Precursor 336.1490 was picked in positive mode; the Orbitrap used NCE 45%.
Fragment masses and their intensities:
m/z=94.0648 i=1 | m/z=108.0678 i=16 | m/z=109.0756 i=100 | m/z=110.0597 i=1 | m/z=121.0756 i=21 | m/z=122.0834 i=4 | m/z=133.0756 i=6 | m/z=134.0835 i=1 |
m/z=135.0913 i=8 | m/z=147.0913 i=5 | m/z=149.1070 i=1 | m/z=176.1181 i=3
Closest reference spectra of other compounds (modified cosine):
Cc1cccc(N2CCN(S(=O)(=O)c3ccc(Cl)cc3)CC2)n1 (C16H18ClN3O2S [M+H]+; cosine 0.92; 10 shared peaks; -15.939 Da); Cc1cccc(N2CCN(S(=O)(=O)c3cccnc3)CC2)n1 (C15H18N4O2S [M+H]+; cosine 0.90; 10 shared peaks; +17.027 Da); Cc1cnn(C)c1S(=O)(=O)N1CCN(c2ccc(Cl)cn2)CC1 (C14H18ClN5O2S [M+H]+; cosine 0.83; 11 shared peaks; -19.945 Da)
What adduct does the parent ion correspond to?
[M+H]+
Neutral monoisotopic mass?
335.1416
Formulas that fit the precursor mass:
C15H21N5O2S (+0.4 ppm), C10H22ClN9S (+2.9 ppm), C13H26N3O3PS (-4.6 ppm); 25 CHNOPSFCl formulas within 5 ppm
What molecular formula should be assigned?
C15H21N5O2S
Identify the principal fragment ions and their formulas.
135.0913 C8H11N2+, 133.0756 C8H9N2+, 121.0756 C7H9N2+, 109.0756 C6H9N2+, 108.0678 C6H8N2+
Functional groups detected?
sulfonamide, pyridine, piperazine, pyrazole
Which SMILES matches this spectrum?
Cc1ccnc(N2CCN(S(=O)(=O)c3c(C)cnn3C)CC2)c1
